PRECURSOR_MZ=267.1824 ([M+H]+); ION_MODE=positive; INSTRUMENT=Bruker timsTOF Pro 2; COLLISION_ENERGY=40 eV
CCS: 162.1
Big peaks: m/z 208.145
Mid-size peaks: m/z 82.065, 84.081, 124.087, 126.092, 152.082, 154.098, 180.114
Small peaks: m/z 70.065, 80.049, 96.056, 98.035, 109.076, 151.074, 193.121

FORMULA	C13H22N4O2
SMILES	C1CCC(NC(C)=O)CN1c1noc(C(C)(C)C)n1
